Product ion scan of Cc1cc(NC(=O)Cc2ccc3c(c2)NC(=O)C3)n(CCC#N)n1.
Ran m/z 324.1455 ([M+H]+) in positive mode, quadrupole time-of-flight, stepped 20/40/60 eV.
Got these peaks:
77.039 46
81.045 75
91.054 141
98.071 835
103.054 41
110.072 119
118.065 103
124.051 148
128.050 44
134.072 216
146.061 992
151.098 934
177.078 78
253.109 81
271.119 152
324.146 999
Ion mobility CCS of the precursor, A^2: 183.5
